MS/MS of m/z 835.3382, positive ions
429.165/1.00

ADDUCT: [2M+Na]+
FORMULA: C21H22N6O3
FRAGMENTS: 429.165 C21H22N6NaO3+
INSTRUMENT: Bruker timsTOF Pro 2
COLLISION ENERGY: 40 eV
CCS: 275.5
